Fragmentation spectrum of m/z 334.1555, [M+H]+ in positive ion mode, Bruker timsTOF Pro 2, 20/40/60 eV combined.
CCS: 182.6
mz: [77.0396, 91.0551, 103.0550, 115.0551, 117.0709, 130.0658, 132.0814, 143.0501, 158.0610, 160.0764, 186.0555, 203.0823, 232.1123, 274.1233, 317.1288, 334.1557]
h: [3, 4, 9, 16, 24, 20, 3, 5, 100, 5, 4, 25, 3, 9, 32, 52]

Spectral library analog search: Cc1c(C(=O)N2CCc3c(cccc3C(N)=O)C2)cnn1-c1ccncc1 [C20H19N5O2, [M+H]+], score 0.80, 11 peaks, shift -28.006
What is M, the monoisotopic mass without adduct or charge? 333.1477
Candidate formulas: C20H19N3O2 (+1.5 ppm), C17H20FN3O3 (-1.9 ppm), C11H26F2N3O2PS (+9.3 ppm); 46 CHNOPSFCl formulas within 10 ppm
Provide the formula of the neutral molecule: C20H19N3O2
Q: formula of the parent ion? C20H20N3O2+
For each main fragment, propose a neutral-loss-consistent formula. 317.1288 C20H17N2O2+; 203.0823 C11H11N2O2+; 158.0610 C10H8NO+
In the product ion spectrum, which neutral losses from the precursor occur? H3N (ammonia) to 317.1288
Any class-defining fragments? 130.0658 = indolylmethyl (quinolinium); 91.0551 = benzyl/tropylium
Annotation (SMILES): Cn1cc(C(=O)N2CCc3c(cccc3C(N)=O)C2)c2ccccc21
